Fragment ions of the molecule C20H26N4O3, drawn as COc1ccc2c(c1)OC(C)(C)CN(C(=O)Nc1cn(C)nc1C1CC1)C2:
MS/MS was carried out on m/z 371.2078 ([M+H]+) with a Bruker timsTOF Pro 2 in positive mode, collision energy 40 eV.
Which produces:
164.083, 100%
136.051, 35%
137.060, 25%
149.059, 4%
95.060, 4%
72.082, 4%
84.082, 3%
137.071, 3%
136.088, 3%
119.061, 2%
Ion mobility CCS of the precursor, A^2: 193.3
